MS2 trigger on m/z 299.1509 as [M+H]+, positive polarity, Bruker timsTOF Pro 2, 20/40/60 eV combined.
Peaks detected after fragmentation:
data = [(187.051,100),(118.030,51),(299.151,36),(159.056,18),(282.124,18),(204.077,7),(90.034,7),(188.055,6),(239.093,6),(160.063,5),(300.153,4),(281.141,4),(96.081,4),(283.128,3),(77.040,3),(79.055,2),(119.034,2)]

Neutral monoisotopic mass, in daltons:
298.1430
Determine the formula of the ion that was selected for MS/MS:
C16H19N4O2+
Which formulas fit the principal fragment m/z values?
282.124 C16H16N3O2+; 239.093 C13H11N4O+; 204.077 C10H10N3O2+; 187.051 C10H7N2O2+; 159.056 C9H7N2O+
Which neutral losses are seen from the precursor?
H3N (ammonia) to 282.124
So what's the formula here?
C16H18N4O2
rdbe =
10
What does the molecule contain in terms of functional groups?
amide; primary amine; benzene ring; pyrrolidine; pyrimidine
Tentative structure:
Cc1nc2cc(C(=O)N3CC4CCC4(N)C3)ccc2c(=O)[nH]1
